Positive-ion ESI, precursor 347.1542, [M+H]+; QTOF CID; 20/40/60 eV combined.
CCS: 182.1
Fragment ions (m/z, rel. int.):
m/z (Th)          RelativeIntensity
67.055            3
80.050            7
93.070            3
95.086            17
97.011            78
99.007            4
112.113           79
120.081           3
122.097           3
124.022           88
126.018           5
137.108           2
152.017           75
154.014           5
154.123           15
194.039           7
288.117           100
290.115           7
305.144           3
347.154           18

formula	C17H22N4O2S
smiles	CC(=O)NC1(c2noc(-c3scnc3C3CC3)n2)CCCCCC1
name	N-{1-[5-(4-cyclopropyl-1,3-thiazol-5-yl)-1,2,4-oxadiazol-3-yl]cycloheptyl}acetamide
